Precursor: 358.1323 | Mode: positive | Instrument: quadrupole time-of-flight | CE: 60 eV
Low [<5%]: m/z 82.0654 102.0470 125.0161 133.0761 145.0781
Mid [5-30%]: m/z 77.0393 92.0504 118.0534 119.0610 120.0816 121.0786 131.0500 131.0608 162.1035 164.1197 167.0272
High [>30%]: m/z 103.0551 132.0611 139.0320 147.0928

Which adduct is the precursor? [M+H]+
Q: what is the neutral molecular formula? C19H20ClN3O2
Molecular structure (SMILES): C1Oc2ccc(Cl)cc2CC1C(=O)N1CCC(c2ccncn2)CC1
